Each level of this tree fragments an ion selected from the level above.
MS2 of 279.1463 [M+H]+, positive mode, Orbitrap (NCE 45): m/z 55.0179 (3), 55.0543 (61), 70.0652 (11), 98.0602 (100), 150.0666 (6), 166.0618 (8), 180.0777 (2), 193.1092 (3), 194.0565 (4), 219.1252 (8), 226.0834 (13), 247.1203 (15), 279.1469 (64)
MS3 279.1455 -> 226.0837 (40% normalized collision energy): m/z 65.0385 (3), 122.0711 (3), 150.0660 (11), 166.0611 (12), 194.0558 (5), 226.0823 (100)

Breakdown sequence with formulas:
C13H19N4O3+ -(CH9O2)-> C12H10N4O+
Formula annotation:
C13H18N4O3
Identify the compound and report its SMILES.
COC(=O)C1CCc2nnc(C(=O)N3CCCC3)n2C1
